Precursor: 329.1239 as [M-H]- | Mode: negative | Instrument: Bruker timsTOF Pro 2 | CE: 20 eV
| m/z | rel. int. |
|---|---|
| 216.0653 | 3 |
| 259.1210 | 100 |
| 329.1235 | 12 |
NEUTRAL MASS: 330.1304
FORMULA: C14H17F3N4O2
PRECURSOR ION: C14H16F3N4O2-
NAME: 3-methyl-N-[(2S,3S)-1,1,1-trifluoro-2-hydroxy-4-methylpentan-3-yl]-2H-pyrazolo[3,4-b]pyridine-5-carboxamide
SMILES: Cc1[nH]nc2ncc(C(=O)NC(C(C)C)C(O)C(F)(F)F)cc12
